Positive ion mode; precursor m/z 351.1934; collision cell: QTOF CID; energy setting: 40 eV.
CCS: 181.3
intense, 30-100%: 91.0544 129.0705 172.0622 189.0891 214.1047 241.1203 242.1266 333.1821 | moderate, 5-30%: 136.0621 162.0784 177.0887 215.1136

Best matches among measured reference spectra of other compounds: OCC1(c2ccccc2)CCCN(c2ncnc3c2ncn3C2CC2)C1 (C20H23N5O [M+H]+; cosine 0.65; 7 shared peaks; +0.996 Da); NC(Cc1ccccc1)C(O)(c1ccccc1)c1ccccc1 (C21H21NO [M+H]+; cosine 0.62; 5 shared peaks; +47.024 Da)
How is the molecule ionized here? [M+H]+
What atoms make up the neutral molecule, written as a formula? C19H22N6O
Calculated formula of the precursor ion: C19H23N6O+
What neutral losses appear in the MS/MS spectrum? H2O (water) to 333.1821
Top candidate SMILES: Nc1c(N2CCCC(CO)(c3ccccc3)C2)ncnc1-n1cccn1
